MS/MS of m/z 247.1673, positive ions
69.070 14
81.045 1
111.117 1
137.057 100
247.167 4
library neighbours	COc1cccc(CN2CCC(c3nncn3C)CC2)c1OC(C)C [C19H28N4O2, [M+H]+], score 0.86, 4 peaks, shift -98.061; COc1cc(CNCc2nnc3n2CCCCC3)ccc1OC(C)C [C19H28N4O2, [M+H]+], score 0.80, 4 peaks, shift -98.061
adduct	[M+H]+
formula	C12H18N6
fragments	137.057 C4H5N6+, 69.070 C5H9+
smiles	CC1CCCC(Nc2ccc3nnnn3n2)C1C
instrument	Bruker timsTOF Pro 2
collision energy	40 eV
ccs	161.9
